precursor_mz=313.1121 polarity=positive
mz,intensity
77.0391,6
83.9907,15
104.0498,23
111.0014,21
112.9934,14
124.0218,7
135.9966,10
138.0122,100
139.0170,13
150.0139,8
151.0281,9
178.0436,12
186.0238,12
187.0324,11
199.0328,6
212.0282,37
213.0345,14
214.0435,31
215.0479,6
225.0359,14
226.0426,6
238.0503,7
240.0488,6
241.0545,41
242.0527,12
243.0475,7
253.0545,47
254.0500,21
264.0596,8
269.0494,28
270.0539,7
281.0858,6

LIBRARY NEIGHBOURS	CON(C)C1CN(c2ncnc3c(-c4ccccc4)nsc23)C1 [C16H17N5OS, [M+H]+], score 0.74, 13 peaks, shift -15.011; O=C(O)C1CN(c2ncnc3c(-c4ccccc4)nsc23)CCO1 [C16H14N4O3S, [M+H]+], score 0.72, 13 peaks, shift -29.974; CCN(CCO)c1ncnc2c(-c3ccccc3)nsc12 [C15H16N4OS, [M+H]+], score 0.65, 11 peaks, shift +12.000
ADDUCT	[M+H]+
NEUTRAL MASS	312.1045
FORMULA	C16H16N4OS
FRAGMENTS	269.0494 C13H9N4OS+, 264.0596 C15H10N3S+, 253.0545 C13H9N4S+, 241.0545 C12H9N4S+, 214.0435 C11H8N3S+, 212.0282 C11H6N3S+, 138.0122 C5H4N3S+, 135.9966 C5H2N3S+
SMILES	COC1CCN(c2ncnc3c(-c4ccccc4)nsc23)C1
INSTRUMENT	Bruker timsTOF Pro 2
COLLISION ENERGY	60 eV
CCS	172.4
